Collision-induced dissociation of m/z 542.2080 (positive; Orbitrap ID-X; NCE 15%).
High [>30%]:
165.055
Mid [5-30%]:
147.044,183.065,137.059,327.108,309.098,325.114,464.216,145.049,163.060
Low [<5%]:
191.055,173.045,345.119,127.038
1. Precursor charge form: [M+NH4]+
2. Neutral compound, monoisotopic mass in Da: 524.1741
3. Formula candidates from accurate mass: C21H32O15 (+0.1 ppm), C18H36Cl2F2N6OS2 (+0.9 ppm), C19H33F4N2O6PS (+1.7 ppm), C28H25N6O3P (+3.1 ppm), C18H31Cl2FN10OS (-4.3 ppm); 245 CHNOPSFCl formulas within 5 ppm
4. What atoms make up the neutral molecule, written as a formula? C21H32O15
5. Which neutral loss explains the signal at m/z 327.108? C6H17NO7
6. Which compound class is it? Organic oxygen compounds > Organooxygen compounds
7. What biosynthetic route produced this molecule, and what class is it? Terpenoids; Monoterpenoids; Iridoids monoterpenoids
8. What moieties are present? alcohol; glycoside; epoxide
9. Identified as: Rehmannioside A
10. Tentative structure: OCC1OC(OCC2OC(OC3OC=CC4C(O)C5OC5(CO)C34)C(O)C(O)C2O)C(O)C(O)C1O
11. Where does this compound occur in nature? Rehmannia glutinosa
